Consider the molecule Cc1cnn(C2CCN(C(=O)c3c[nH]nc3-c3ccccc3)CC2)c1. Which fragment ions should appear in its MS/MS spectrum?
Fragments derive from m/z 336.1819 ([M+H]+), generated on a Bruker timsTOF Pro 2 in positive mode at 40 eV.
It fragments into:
strong (>30%): 171.056 [C10H7N2O+]
medium (5-30%): 84.082 [C5H10N+] 144.045 166.134 [C9H16N3+]
weak (<5%): 116.050 [C8H6N+]
